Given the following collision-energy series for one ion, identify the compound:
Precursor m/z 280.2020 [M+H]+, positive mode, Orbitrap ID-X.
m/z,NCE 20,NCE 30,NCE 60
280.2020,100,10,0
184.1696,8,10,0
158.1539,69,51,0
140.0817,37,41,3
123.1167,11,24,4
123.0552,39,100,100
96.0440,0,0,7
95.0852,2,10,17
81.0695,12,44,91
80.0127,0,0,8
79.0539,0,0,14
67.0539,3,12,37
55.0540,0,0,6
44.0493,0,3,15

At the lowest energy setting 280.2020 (C15H26N3O2+) is the base peak; at the highest, 123.0552 (C6H7N2O+) is.
- List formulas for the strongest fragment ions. 184.1696 C11H22NO+; 158.1539 C9H20NO+; 140.0817 C6H10N3O+; 123.1167 C9H15+; 123.0552 C6H7N2O+; 95.0852 C7H11+; 81.0695 C6H9+; 79.0539 C6H7+
- What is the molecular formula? C15H25N3O2
- Structure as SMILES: CC(NC(CCO)C1CCCCC1)c1ccc(=O)[nH]n1
